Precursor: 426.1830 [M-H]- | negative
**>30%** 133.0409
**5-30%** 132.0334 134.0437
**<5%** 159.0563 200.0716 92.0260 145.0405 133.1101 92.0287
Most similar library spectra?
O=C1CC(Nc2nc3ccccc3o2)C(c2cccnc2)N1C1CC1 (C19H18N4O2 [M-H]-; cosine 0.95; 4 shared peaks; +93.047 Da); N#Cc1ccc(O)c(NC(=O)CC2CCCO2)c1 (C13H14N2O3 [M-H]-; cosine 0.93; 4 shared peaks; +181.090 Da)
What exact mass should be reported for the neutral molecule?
427.1896
Which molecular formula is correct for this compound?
C26H25N3O3
Q: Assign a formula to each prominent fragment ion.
159.0563 C9H7N2O-, 133.0409 C7H5N2O-, 132.0334 C7H4N2O-
Which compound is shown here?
1-{1-[3-(benzyloxy)benzoyl]piperidin-4-yl}-2,3-dihydro-1H-1,3-benzodiazol-2-one
Predicted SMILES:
O=C(c1cccc(OCc2ccccc2)c1)N1CCC(n2c(=O)[nH]c3ccccc32)CC1
Instrument:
Bruker timsTOF Pro 2
CE:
60 eV
Collision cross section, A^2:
201.5
